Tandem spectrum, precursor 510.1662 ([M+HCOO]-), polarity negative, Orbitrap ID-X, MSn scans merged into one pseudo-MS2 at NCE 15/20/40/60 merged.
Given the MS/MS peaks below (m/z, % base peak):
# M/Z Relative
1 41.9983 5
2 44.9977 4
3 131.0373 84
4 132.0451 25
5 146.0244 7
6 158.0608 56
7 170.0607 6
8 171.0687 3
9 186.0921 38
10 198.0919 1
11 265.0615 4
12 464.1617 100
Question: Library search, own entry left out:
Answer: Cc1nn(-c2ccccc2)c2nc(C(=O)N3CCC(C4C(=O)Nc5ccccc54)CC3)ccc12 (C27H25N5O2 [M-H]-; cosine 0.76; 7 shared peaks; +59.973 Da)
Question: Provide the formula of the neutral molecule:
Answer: C28H23N3O4
Question: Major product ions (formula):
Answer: 464.1617 C28H22N3O4-; 186.0921 C12H12NO-; 170.0607 C11H8NO-; 158.0608 C10H8NO-; 146.0244 C8H4NO2-; 132.0451 C8H6NO-; 131.0373 C8H5NO-; 41.9983 CNO-
Question: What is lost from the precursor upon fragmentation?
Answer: CH2O2 (formic acid from the adduct) to 464.1617
Question: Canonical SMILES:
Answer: O=C1Nc2ccccc2C1C1CCN(C(=O)c2cccc(N3C(=O)c4ccccc4C3=O)c2)CC1
